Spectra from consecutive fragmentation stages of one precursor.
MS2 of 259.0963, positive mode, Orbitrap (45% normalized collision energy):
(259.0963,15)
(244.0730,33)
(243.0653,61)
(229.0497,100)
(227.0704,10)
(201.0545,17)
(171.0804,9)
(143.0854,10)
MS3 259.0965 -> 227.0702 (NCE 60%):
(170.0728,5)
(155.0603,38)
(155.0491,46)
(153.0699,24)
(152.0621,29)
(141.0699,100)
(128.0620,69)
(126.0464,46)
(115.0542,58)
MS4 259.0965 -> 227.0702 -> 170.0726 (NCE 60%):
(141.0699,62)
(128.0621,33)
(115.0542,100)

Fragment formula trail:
C15H15O4+ -(CH4O)-> C14H11O3+ -(C2HO2)-> C12H10O+
1. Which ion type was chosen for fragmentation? [M+H]+
2. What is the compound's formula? C15H14O4
3. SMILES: COc1c2c(cc3ccc(=O)oc13)C=CC(C)(C)O2
4. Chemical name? Luvangetin
5. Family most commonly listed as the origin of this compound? Rutaceae
